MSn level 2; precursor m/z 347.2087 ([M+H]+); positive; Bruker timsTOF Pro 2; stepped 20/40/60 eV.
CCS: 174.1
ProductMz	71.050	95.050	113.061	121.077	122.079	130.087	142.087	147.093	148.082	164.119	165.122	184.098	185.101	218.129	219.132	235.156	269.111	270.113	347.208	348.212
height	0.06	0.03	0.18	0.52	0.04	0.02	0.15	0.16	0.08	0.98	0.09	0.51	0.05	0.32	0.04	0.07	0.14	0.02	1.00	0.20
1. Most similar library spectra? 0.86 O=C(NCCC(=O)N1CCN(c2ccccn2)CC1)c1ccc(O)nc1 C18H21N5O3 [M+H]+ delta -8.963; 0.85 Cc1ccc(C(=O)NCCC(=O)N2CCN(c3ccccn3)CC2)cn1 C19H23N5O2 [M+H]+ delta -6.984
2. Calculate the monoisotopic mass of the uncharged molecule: 346.2005
3. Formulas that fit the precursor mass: C15H27FN4O4 (-0.6 ppm), C18H26N4O3 (+2.7 ppm), C13H27ClN8O (+5.2 ppm), C12H27N8O2P (+5.7 ppm), C13H24F2N8O (-7.8 ppm); 27 CHNOPSFCl formulas within 10 ppm
4. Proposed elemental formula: C18H26N4O3
5. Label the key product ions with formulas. 218.129 C12H16N3O+, 184.098 C9H14NO3+, 164.119 C9H14N3+, 121.077 C7H9N2+, 113.061 C6H9O2+
6. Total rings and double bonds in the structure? 8
7. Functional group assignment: amide, pyridine, piperazine
8. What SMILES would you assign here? O=C(CC1CCCO1)NCCC(=O)N1CCN(c2ccccn2)CC1
